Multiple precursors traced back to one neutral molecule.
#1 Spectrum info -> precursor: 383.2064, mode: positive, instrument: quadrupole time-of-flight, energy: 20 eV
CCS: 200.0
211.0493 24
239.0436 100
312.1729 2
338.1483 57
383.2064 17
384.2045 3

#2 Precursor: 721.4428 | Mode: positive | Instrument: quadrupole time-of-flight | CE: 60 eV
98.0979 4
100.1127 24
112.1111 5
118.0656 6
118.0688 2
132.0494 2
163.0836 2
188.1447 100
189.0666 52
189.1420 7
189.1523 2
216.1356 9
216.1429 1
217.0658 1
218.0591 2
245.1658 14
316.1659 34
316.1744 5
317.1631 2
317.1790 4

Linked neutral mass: 360.2172 from 383.2064 as [M+Na]+, 360.2178 from 721.4428 as [2M+H]+
FORMULA	C19H28N4O3
FRAGMENTS	from the [2M+H]+ precursor, 316.1659 C17H22N3O3+; 245.1658 C15H21N2O+; 189.0666 C10H9N2O2+; 188.1447 C13H18N+; 100.1127 C6H14N+
SMILES	CCNC(=O)NC(=O)CNC(C(=O)N1CCC(C)CC1)c1ccccc1
